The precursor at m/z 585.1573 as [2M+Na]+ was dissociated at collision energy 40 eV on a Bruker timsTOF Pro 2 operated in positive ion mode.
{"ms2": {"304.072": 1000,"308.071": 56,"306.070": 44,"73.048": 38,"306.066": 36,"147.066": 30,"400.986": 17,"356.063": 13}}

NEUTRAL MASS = 281.0834
FORMULA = C12H15N3O3S
